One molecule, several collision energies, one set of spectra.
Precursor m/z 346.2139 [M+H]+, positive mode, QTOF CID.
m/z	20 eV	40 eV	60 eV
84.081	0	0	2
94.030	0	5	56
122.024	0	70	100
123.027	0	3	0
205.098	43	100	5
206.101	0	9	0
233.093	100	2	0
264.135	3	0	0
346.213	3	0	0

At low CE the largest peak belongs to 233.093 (C12H13N2O3+); by high CE, 122.024 (C6H4NO2+) is largest.
- Write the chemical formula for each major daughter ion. 233.093 C12H13N2O3+; 205.098 C11H13N2O2+; 122.024 C6H4NO2+; 94.030 C5H4NO+
- Which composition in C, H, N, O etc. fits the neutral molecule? C19H27N3O3
- SMILES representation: N1(C(=O)c2ccnc(OC3CCCCC3)c2)CCCCC1C(=O)NC
- Proper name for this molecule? 1-[2-(cyclohexyloxy)pyridine-4-carbonyl]-N-methylpiperidine-2-carboxamide
